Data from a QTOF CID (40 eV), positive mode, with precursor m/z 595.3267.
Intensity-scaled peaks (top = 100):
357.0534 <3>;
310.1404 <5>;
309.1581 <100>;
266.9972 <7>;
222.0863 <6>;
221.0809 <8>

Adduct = [2M+Na]+
Formula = C17H22N2O2
Precursor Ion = C34H44N4NaO4+
Fragments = 309.1581 C17H22N2NaO2+
